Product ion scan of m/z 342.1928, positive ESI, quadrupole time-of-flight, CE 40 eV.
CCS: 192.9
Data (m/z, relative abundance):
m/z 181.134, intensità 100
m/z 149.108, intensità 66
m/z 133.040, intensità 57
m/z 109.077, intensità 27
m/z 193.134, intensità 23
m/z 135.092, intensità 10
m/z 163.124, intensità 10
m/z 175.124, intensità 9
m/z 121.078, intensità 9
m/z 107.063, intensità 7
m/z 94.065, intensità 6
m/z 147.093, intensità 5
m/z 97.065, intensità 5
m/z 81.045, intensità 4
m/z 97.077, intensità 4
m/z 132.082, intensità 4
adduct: [M+H]+
formula: C18H23N5O2
smiles: CCn1cc(C2OCCCC2CNC(=O)c2cc(C#N)[nH]c2C)cn1
name: 5-cyano-N-{[(2R,3S)-2-(1-ethyl-1H-pyrazol-4-yl)oxan-3-yl]methyl}-2-methyl-1H-pyrrole-3-carboxamide
